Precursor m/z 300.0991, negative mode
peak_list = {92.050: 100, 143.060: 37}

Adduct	[M-H]-
Formula	C15H15N3O4
Fragments	143.060 C9H7N2-
Smiles	OC(=O)C1COCCN1C(=O)c1ccn(-c2ccccc2)n1
Instrument	Bruker timsTOF Pro 2
Collision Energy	60 eV
Ccs	183.1
